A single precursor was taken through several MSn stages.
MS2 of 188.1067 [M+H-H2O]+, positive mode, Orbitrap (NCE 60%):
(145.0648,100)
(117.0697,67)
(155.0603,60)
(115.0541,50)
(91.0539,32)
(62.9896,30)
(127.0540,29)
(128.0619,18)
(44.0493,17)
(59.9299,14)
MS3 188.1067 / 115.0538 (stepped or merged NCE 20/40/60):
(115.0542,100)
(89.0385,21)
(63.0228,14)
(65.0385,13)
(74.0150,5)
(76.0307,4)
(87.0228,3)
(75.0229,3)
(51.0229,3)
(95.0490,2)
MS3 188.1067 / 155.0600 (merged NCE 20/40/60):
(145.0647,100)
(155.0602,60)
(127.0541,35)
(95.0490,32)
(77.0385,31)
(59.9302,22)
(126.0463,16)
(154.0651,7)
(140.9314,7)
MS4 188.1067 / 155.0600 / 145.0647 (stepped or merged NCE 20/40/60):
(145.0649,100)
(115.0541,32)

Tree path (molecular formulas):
C12H14NO+, minus C3H7NO gives C9H7+
Predicted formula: C12H15NO2. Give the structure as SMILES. CN1CC(C(=O)O)C(c2ccccc2)C1.
